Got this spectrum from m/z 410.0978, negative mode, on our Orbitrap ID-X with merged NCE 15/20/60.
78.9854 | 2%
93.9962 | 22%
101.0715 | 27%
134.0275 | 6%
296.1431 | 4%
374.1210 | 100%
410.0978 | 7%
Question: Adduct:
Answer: [M+Cl]-
Question: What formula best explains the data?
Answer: C15H25N3O4S2
Question: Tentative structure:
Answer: CC(C)(NS(C)(=O)=O)C(=O)NCC(c1cccs1)N1CCOCC1
